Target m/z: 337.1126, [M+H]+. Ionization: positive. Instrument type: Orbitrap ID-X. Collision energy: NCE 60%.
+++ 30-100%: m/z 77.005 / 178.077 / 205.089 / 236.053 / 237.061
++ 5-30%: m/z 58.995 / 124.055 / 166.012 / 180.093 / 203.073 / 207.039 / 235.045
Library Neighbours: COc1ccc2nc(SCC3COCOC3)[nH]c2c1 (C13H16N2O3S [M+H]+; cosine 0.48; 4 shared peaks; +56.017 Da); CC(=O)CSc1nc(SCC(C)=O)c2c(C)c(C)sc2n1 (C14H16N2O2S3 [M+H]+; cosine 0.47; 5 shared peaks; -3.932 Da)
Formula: C15H17FN4O2S
Fragments: 237.061 C10H10FN4S+, 235.045 C10H8FN4S+, 205.089 C10H10FN4+, 203.073 C10H8FN4+, 124.055 C7H7FN+, 77.005 C2H5OS+, 58.995 C2H3S+
Smiles: CCOC(=O)C(C)Sc1nnc2n1CCN2c1ccc(F)cc1
